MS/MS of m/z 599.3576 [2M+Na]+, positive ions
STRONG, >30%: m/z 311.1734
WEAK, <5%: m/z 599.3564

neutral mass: 288.1838
formula: C17H24N2O2
rdbe: 7
instrument: Bruker timsTOF Pro 2
collision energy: 20 eV
ccs: 251.0
